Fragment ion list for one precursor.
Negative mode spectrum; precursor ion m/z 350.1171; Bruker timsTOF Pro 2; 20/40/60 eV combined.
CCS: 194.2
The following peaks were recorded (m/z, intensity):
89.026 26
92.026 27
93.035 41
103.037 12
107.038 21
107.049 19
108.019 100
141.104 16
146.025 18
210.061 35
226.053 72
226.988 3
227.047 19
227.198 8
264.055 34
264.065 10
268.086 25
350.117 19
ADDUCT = [M-H]-
NEUTRAL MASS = 351.1253
FORMULA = C16H21N3O4S
SMILES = CC(C)c1nnc(COc2ccccc2S(=O)(=O)NCC2CC2)o1
